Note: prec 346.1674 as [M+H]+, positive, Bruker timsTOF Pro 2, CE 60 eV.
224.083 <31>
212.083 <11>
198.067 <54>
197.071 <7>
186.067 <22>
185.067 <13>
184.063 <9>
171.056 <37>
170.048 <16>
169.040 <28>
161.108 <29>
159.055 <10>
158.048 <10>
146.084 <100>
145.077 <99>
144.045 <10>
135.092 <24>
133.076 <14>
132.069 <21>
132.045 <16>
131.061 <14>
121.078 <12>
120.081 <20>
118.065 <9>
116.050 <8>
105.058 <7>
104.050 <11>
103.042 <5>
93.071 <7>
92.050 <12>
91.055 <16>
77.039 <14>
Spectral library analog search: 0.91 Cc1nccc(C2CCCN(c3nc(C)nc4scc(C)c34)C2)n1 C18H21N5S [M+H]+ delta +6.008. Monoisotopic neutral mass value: 345.1590. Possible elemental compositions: C10H28N5O4PS (+0.5 ppm), C20H19N5O (+3.4 ppm), C15H25FN3O3P (-4.7 ppm); 46 CHNOPSFCl formulas within 10 ppm. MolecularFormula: C20H19N5O. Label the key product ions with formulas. 198.067 C11H8N3O+; 146.084 C9H10N2+; 145.077 C9H9N2+. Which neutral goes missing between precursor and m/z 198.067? C9H12N2. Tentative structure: Cc1nccc(C2CCCN(c3ncnc4c3oc3ccccc34)C2)n1.
